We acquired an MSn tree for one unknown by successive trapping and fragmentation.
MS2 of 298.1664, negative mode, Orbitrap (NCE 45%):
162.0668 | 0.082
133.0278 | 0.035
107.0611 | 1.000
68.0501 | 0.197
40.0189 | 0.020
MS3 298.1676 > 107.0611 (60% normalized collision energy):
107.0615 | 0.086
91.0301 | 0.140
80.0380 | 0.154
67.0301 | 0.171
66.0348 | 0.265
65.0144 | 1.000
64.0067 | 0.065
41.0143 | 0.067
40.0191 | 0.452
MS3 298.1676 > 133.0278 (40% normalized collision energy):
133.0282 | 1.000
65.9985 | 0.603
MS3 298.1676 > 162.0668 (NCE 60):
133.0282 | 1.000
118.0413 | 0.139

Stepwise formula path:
C16H20N5O- -(C10H13N3O)-> C6H7N2-
C16H20N5O- -(C10H17N2)-> C6H3N3O-
C16H20N5O- -(C8H12N2)-> C8H8N3O-
adduct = [M-H]-
formula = C16H21N5O
smiles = CCCc1nccnc1NC(=O)c1cc(C2CC2)nn1CC
